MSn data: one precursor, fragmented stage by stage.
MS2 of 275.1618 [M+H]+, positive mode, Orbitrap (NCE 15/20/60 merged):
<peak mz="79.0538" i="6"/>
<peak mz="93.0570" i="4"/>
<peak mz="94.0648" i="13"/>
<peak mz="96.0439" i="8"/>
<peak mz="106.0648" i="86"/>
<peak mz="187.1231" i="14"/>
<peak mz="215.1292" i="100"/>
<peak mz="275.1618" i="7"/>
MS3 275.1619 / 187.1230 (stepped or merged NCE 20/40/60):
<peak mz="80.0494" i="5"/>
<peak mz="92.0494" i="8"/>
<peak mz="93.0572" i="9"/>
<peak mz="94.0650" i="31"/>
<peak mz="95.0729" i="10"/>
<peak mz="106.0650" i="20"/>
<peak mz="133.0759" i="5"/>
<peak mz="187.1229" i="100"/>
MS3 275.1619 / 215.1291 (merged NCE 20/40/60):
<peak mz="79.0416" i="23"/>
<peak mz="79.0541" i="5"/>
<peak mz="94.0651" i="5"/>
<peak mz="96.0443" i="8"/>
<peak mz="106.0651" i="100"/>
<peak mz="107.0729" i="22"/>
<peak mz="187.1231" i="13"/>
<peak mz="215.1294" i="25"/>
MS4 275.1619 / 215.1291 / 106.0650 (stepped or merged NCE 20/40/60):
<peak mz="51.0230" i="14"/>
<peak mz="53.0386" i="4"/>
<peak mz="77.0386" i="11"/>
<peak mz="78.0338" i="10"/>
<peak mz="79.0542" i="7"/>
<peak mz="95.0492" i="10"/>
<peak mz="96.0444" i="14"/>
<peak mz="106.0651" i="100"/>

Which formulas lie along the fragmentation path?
C13H19N6O+, minus CH4N2O gives C12H15N4+, minus C5H7N3 gives C7H8N+
{"formula": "C13H18N6O", "smiles": "CC(C)(NC(N)=O)c1cn(CCc2cccnc2)nn1"}
